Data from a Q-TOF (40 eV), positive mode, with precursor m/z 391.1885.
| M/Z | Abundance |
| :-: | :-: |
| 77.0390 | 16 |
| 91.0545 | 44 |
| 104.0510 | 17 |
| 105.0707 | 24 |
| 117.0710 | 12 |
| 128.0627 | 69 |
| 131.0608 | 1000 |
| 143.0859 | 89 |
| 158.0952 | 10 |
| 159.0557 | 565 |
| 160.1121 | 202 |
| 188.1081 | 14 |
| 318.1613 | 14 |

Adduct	[M+H]+
Formula	C21H22N6O2
Fragments	160.1121 C11H14N+; 143.0859 C11H11+; 128.0627 C10H8+; 91.0545 C7H7+
Diagnostic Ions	91.0545 = benzyl/tropylium
Groups	amide, benzene ring, piperidine
Smiles	NC(=O)C1(c2ccccc2)CCN(C(=O)Cc2ccc(-n3cnnn3)cc2)CC1
Name	4-phenyl-1-{2-[4-(1H-1,2,3,4-tetrazol-1-yl)phenyl]acetyl}piperidine-4-carboxamide
